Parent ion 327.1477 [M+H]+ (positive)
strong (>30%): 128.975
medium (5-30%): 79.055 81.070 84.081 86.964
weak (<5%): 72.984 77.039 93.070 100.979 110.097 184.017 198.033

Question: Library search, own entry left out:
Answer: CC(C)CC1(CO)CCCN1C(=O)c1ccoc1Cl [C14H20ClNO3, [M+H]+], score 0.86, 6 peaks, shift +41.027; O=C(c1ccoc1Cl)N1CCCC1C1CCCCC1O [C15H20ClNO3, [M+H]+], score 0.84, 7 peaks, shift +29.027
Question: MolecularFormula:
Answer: C16H23ClN2O3
Question: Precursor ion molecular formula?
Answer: C16H24ClN2O3+
Question: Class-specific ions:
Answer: 84.081 = tetrahydropyridinium (piperidine type)
Question: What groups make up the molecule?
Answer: amide, alcohol, tertiary amine, piperidine, furan, aryl chloride
Question: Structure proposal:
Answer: O=C(NC1CCN(C2CCCCC2O)CC1)c1ccoc1Cl
Question: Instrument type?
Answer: Bruker timsTOF Pro 2
Question: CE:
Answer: 60 eV
Question: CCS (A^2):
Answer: 175.1
